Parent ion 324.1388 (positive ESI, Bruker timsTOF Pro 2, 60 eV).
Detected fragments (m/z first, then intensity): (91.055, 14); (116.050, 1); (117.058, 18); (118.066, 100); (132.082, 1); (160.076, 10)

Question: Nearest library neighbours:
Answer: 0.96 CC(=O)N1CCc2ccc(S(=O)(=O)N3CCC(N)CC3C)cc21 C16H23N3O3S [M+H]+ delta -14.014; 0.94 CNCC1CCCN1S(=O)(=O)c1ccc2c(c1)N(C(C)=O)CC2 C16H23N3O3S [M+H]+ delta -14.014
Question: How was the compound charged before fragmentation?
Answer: [M+H]+
Question: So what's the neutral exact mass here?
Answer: 323.1304
Question: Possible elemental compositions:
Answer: C12H20ClF2N5O (-2.8 ppm), C15H21N3O3S (+3.6 ppm), C18H17F4N (+5.6 ppm), C17H22ClNO3 (+8.4 ppm), C7H20ClF2N7O3 (+9.6 ppm); 42 CHNOPSFCl formulas within 10 ppm
Question: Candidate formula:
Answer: C15H21N3O3S
Question: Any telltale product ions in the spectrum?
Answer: 91.055 = benzyl/tropylium
Question: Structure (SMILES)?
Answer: C1CCC(N)CN1S(=O)(=O)c1ccc2c(c1)N(C(C)=O)CC2
